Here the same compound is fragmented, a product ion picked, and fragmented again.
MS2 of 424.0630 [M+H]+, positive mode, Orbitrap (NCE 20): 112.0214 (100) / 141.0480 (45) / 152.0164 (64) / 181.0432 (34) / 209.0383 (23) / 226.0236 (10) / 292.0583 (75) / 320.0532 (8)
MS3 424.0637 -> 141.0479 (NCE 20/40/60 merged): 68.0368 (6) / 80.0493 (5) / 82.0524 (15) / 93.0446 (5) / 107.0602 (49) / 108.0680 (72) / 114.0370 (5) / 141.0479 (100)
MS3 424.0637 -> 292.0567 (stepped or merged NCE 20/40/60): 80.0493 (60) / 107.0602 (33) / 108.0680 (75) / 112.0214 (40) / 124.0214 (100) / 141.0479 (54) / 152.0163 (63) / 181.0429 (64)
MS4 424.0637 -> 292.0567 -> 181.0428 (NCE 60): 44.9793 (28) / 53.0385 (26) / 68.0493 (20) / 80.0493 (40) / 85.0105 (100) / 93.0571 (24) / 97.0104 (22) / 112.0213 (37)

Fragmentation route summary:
C17H18N3O6S2+ -(C11H9NO6S)-> C6H9N2S+
FORMULA	C17H17N3O6S2
SMILES	c1cnccc1SCC(=O)NC1C(=O)N2C(C(=O)O)=C(COC(C)=O)CSC12
NAME	cephapirin
